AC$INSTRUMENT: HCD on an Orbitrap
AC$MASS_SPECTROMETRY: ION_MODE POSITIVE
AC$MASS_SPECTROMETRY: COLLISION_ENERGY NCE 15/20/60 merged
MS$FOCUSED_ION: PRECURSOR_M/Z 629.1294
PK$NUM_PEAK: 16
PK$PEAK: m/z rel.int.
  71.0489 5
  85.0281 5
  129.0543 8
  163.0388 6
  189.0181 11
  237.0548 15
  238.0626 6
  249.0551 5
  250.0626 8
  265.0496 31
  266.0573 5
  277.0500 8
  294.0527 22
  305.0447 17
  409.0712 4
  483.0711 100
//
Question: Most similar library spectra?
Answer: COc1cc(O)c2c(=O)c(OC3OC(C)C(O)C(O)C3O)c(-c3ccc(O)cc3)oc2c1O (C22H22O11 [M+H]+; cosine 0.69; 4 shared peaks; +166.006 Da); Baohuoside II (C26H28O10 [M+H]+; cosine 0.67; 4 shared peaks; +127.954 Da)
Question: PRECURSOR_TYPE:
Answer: [M+H]+
Question: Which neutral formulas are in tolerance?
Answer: C19H31Cl2F5N2O11 (-0.6 ppm), C33H24O13 (+0.7 ppm), C33H26FN2O6PS (-1.9 ppm); 596 CHNOPSFCl formulas within 5 ppm
Question: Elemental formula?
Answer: C33H24O13
Question: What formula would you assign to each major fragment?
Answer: 483.0711 C27H15O9+, 305.0447 C18H9O5+, 294.0527 C17H10O5+
Question: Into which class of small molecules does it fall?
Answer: Coumarin glycosides
Question: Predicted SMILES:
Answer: CC1OC(Oc2ccc3ccc(=O)oc3c2-c2c(O)ccc3cc(Oc4ccc5ccc(=O)oc5c4)c(=O)oc23)C(O)C(O)C1O
Question: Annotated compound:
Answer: Edgeworoside A
Question: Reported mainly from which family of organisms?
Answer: Thymelaeaceae
